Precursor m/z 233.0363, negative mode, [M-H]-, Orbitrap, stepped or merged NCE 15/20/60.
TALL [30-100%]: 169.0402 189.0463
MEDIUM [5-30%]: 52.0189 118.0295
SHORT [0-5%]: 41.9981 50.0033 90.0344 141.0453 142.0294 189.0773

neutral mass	234.0441
precursor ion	C11H6FN2O3-
fragments	189.0463 C10H6FN2O-, 169.0402 C10H5N2O-, 41.9981 CNO-
neutral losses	CO2 (carbon dioxide) to 189.0463
diagnostic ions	41.9981 = cyanate
formula	C11H7FN2O3
rdbe	9
groups	carboxylic acid; benzene ring; aryl fluoride
smiles	c1cc(C(=O)O)nn(-c2ccccc2F)c1=O
name	1-(2-FLUOROPHENYL)-6-OXO-1,6-DIHYDROPYRIDAZINE-3-CARBOXYLIC ACID
